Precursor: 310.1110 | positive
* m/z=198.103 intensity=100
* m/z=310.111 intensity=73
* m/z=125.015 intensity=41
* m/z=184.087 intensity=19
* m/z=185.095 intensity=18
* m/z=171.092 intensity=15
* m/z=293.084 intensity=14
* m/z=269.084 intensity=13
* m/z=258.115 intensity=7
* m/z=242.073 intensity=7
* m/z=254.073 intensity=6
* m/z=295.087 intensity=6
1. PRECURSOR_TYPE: [M+H]+
2. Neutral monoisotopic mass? 309.1033
3. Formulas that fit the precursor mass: C18H16ClN3 (+1.5 ppm), C16H12FN5O (+3.7 ppm), C10H14F3N5O3 (-3.7 ppm), C9H20N5O3PS (+4.1 ppm), C17H21Cl2N (-4.5 ppm); 20 CHNOPSFCl formulas within 5 ppm
4. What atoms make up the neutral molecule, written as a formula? C18H16ClN3
5. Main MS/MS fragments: 295.087 C17H14ClN3+; 293.084 C18H14ClN2+; 258.115 C18H14N2+; 198.103 C12H12N3+; 185.095 C11H11N3+; 184.087 C11H10N3+; 171.092 C11H11N2+; 125.015 C7H6Cl+
6. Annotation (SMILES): Cc1cc2n(n1)C(c1ccc(Cl)cc1)Nc1c(C)cccc1-2
7. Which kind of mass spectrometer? Orbitrap ID-X
8. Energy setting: NCE 45%
